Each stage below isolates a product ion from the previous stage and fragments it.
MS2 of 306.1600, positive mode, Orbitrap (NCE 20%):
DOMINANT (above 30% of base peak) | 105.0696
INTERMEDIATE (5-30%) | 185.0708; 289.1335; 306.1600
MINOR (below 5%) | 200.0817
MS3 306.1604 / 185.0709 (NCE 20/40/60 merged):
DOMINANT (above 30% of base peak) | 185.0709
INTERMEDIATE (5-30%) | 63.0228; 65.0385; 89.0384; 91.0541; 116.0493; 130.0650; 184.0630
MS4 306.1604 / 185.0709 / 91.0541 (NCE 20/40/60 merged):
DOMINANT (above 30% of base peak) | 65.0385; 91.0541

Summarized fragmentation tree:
C19H20N3O+, minus C8H11N gives C11H9N2O+, minus C4H2N2O gives C7H7+
adduct	[M+H]+
formula	C19H19N3O
smiles	c1(Oc2cccc(CNCc3ccc(C)cc3)c2)ncccn1
